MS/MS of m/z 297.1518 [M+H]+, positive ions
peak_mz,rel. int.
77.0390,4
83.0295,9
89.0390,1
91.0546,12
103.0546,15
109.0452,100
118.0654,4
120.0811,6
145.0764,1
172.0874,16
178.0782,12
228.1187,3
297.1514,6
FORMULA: C17H17FN4
PRECURSOR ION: C17H18FN4+
FRAGMENTS: 172.0874 C10H10N3+, 120.0811 C8H10N+, 118.0654 C8H8N+, 109.0452 C7H6F+, 103.0546 C8H7+, 91.0546 C7H7+, 77.0390 C6H5+
DIAGNOSTIC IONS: 109.0452 = fluorobenzyl; 91.0546 = benzyl/tropylium; 77.0390 = phenyl
GROUPS: secondary amine; benzene ring; aryl fluoride
NAME: [(4-fluorophenyl)methyl][1-phenyl-2-(1H-1,2,4-triazol-1-yl)ethyl]amine
SMILES: Fc1ccc(CNC(Cn2cncn2)c2ccccc2)cc1
INSTRUMENT: Bruker timsTOF Pro 2
COLLISION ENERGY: 20/40/60 eV combined
CCS: 169.7
